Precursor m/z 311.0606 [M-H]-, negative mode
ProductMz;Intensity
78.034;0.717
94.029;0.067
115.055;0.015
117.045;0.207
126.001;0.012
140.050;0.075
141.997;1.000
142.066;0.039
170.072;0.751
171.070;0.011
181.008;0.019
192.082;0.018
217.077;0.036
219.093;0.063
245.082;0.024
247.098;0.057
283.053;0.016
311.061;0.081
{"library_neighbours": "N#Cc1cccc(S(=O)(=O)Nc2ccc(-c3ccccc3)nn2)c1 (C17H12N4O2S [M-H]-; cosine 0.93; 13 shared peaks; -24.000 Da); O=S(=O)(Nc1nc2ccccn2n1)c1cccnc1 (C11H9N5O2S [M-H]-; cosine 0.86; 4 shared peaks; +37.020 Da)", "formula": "C15H12N4O2S", "rdbe": "12", "groups": "sulfonamide; benzene ring; pyridine", "smiles": "O=S(=O)(Nc1ccc(-c2ccccc2)nn1)c1cccnc1", "name": "N-(6-phenylpyridazin-3-yl)pyridine-3-sulfonamide", "instrument": "Bruker timsTOF Pro 2", "collision_energy": "40 eV", "ccs": "184.1"}
